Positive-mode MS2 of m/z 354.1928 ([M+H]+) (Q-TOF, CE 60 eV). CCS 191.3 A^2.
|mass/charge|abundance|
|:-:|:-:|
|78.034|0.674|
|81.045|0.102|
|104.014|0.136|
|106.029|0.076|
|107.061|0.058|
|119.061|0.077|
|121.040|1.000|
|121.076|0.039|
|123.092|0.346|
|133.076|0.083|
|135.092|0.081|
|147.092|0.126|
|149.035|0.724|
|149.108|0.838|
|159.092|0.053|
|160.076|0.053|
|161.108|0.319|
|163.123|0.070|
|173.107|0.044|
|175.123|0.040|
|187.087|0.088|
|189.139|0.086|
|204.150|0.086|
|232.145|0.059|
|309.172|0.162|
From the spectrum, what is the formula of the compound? C19H23N5O2
Enter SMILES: NC(=O)c1ccc(C(=O)N2CCC(c3ncc4n3CCCC4)CC2)cn1
